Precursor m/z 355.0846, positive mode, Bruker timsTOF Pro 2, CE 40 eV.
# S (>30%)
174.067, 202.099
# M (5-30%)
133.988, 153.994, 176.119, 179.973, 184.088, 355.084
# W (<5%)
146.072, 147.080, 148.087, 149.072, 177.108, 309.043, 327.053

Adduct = [M+H]+
Formula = C15H13F3N4OS
Fragments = 202.099 C11H12N3O+, 174.067 C9H8N3O+, 153.994 C4H3F3NS+
Groups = amide, benzene ring, imidazole, thiazole, trifluoromethyl
Smiles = CCn1c(NC(=O)c2csc(C(F)(F)F)n2)nc2cc(C)ccc21
